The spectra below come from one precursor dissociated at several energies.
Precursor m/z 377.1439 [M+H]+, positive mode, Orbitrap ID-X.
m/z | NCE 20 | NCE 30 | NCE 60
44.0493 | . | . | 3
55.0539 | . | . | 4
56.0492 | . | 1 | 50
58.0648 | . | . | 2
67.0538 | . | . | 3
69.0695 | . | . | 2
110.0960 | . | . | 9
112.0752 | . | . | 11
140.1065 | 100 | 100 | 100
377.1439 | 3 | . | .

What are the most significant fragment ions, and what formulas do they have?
140.1065 C8H14NO+, 112.0752 C6H10NO+, 56.0492 C3H6N+
Neutral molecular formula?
C18H21FN4O2S
Deduced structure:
O=C(NCc1ccc(F)cc1)c1nnc(CN2CCOC3(CCC3)C2)s1
